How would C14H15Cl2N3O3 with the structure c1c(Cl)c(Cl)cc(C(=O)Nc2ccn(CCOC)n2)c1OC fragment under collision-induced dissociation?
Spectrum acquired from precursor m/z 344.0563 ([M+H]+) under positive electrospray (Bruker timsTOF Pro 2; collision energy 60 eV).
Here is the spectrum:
mz         Rel. Int.  annotation
--------------------------------
108.984    88         C6H2Cl+
111.000    156        C6H4Cl+
131.953    110        C5H2Cl2+
144.961    314        C6H3Cl2+
159.948    1000
172.966    87
187.943    266
202.967    479        C8H5Cl2O2+
CCS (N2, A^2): 177.2
